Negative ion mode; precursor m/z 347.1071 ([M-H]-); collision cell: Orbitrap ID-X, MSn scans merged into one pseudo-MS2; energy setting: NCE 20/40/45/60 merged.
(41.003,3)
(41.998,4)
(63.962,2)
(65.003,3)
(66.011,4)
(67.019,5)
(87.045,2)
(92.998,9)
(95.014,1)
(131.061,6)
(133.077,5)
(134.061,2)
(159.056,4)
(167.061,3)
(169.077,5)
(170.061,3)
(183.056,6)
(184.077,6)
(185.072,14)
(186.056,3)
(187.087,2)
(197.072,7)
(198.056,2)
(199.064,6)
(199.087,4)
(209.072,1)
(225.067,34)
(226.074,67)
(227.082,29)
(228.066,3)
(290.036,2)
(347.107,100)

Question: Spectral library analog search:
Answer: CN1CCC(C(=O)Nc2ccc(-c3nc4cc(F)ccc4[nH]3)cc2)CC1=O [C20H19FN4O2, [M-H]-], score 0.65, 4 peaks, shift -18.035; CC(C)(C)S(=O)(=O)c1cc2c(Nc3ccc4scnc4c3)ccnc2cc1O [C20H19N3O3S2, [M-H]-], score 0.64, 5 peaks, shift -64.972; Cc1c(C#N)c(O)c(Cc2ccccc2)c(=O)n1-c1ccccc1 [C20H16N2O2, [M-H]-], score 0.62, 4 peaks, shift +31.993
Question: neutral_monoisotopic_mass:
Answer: 348.1144
Question: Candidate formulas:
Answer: C17H20N2O4S (0.0 ppm), C17H17F5O2 (-1.4 ppm), C10H20N8O2S2 (-2.0 ppm), C13H23ClF2O6 (-2.1 ppm), C20H19F3S (-4.5 ppm); 49 CHNOPSFCl formulas within 5 ppm
Question: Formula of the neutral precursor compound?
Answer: C17H20N2O4S
Question: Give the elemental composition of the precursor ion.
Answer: C17H19N2O4S-
Question: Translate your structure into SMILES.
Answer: o1cccc1C(=O)N1CCc2ccc(NS(=O)(=O)CC(C)C)cc21
